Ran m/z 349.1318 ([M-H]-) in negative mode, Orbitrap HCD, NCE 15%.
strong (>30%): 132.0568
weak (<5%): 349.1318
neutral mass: 350.1379
candidate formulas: C19H18N4O3 (+3.4 ppm), C11H23ClN8OS (-3.8 ppm), C11H19F5N4O3 (+3.8 ppm), C19H26O2S2 (+4.7 ppm); 37 CHNOPSFCl formulas within 5 ppm
formula: C19H18N4O3
fragments: 132.0568 C7H6N3-
smiles: CCOc1ccccc1NC(=O)C1CC(=O)n2c(nc3ccccc32)N1
